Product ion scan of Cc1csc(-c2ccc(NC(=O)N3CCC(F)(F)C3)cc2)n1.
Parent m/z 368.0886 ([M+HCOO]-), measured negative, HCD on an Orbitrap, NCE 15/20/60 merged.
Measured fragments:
**dominant** 189.0483 302.0768 322.0831
**intermediate** 66.0343 70.9955 117.0452
**minor** 41.9980 84.0249
